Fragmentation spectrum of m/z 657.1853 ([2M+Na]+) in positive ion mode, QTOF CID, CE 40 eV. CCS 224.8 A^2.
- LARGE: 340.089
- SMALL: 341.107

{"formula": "C13H14F3N3O3", "rdbe": "7"}
